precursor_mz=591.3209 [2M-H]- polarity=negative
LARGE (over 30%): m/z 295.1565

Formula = C17H20N4O
Fragments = 295.1565 C17H19N4O-
Instrument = Bruker timsTOF Pro 2
Collision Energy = 20 eV
Ccs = 241.9
